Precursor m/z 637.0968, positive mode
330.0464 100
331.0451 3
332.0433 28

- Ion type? [2M+Na]+
- Enter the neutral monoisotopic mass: 307.0546
- Formula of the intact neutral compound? C14H14ClN3OS
- Instrument: Bruker timsTOF Pro 2
- Energy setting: stepped 20/40 eV
- CCS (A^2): 239.7
